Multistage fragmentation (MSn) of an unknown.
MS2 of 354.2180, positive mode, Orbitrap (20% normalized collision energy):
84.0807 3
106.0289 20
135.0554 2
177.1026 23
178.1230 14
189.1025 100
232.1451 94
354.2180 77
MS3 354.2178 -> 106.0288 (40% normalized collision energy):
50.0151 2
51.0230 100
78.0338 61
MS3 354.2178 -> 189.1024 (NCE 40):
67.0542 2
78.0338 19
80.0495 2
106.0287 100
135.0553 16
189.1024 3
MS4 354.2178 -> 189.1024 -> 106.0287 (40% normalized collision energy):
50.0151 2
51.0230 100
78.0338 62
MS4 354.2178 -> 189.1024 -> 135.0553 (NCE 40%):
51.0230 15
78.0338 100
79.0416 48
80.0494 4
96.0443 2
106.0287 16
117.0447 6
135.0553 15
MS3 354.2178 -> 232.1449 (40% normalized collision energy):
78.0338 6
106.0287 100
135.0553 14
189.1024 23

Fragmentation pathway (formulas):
C21H28N3O2+ -(C15H24N2O)-> C6H4NO+
C21H28N3O2+ -(C10H15NO)-> C11H13N2O+ -(C5H9N)-> C6H4NO+
C21H28N3O2+ -(C10H15NO)-> C11H13N2O+ -(C4H6)-> C7H7N2O+
C21H28N3O2+ -(C8H10O)-> C13H18N3O+
Question: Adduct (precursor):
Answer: [M+H]+
Question: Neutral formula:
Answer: C21H27N3O2
Question: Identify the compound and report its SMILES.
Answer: Cc1ccc(C)c(OCCNC2CCN(C(=O)c3ccncc3)CC2)c1
